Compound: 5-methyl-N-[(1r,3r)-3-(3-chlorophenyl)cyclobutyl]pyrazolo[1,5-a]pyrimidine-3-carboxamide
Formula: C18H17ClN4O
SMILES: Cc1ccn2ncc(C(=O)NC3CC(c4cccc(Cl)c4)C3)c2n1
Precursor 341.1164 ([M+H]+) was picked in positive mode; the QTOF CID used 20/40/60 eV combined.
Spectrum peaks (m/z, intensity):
 mass/charge           RA   annotation
--------------------------------------
    105.0454        0.052
    132.0565        0.063      C7H6N3+
    160.0513        1.000     C8H6N3O+
    341.1174        0.029 C18H18ClN4O+
CCS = 189.0
